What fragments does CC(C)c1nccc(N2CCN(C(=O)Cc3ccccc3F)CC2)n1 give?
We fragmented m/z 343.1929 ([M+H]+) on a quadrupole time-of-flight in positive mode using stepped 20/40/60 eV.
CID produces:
+ [≤ 5 %]: [95.061 122.081 123.089 135.061 137.108 150.103 [C8H12N3+] 151.111]
++ [5–30 %]: [109.045 [C7H6F+] 138.103 164.119 [C9H14N3+] 206.098 [C12H13FNO+] 207.161 [C11H19N4+]]
+++ [> 30 %]: [343.194 [C19H24FN4O+]]
Ion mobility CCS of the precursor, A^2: 185.2
